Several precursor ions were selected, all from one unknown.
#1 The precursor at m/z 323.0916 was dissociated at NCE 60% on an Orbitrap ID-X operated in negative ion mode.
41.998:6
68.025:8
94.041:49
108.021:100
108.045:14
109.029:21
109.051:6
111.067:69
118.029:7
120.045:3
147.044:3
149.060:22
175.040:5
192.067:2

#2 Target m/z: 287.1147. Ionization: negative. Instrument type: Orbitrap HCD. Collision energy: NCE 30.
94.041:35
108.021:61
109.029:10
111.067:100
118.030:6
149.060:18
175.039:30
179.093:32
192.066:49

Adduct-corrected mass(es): 288.1222 from 323.0916 as [M+Cl]-, 288.1220 from 287.1147 as [M-H]-.
1. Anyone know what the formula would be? C14H16N4O3
2. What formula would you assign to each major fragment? from the [M+Cl]- precursor, 118.029 C7H4NO-; 111.067 C4H7N4-; 108.045 C6H6NO-; 94.041 C4H4N3-; 68.025 C2H2N3-
3. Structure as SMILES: c1cccc2c1OC(C(=O)NC(C)c1ncn[nH]1)C(C)O2
